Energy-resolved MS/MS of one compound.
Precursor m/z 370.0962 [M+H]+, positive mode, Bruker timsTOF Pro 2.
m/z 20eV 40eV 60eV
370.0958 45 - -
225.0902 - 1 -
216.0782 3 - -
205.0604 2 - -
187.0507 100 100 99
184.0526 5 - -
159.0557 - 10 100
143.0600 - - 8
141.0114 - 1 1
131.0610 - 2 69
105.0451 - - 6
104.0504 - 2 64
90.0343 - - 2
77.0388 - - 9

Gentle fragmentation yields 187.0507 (C10H7N2O2+) as the main ion, while stronger fragmentation makes 159.0557 (C9H7N2O+) the main ion.
formula	C19H16ClN3O3
smiles	Cc1ccc2c(O)c(C(=O)N3CC(Oc4ccccc4Cl)C3)cnc2n1
